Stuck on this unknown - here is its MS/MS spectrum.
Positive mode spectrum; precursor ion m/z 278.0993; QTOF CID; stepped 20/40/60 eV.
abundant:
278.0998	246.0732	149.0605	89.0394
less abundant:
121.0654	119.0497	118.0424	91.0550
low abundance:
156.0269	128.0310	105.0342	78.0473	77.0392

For [M+H]+ the neutral molecule weighs 278.0993 - 1.0073 = 277.0920.
25 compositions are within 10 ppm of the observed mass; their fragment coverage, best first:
C12H14F3NO3 -2.0 ppm, 100%
C15H13F2NO2 +2.1 ppm, 100%
C10H11N7O3 -1.1 ppm, 98%
NOTE: C15H13F2NO2 and C12H14F3NO3 tie on coverage -> reporting C15H13F2NO2 (+2.1 ppm, RDBE 9)
My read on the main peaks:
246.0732 C14H10F2NO+, loss of methanol (CH4O)
149.0605 C9H9O2+, loss of C6H5F2N
128.0310 C6H4F2N+, loss of C9H10O2
121.0654 C8H9O+, loss of C7H5F2NO
Taken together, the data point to c1cc(COC)cc(C(=O)Nc2ccc(F)c(F)c2)c1 (C15H13F2NO2).
